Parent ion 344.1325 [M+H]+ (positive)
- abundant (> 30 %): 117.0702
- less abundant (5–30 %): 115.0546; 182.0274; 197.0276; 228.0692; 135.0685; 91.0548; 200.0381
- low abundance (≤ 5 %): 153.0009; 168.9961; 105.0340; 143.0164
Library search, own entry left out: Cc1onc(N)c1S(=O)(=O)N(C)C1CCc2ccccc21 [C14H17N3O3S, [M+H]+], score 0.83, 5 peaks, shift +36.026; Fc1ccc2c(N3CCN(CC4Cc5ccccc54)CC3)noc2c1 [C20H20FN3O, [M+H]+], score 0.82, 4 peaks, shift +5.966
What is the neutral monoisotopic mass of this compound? 343.1242
Molecular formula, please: C19H21NO3S
MS2 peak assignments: 228.0692 C10H14NO3S+, 200.0381 C8H10NO3S+, 197.0276 C9H9O3S+, 182.0274 C8H8NO2S+, 135.0685 C8H9NO+, 117.0702 C9H9+, 115.0546 C9H7+, 91.0548 C7H7+
Proposed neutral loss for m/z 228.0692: C9H8
Can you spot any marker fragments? 105.0340 = benzoyl, 91.0548 = benzyl/tropylium
What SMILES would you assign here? c1ccc(S(=O)(=O)CC)cc1C(=O)N(C)C1Cc2ccccc2C1
Instrument: Bruker timsTOF Pro 2
Energy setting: 40 eV
CCS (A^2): 187.3
